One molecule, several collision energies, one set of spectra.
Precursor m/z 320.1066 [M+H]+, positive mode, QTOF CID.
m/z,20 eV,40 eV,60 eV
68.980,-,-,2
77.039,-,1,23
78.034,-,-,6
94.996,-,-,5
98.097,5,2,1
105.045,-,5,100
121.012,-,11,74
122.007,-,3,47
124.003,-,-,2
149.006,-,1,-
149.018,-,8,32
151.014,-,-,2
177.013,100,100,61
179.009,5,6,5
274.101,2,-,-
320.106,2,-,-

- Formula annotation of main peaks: 177.013 C8H5N2OS+, 149.018 C7H5N2S+, 122.007 C6H4NS+, 77.039 C6H5+
- Molecular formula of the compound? C15H17N3O3S
- Top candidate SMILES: CC1CCN(C(=O)c2ccc(-c3cc[nH]n3)s2)C(C(=O)O)C1
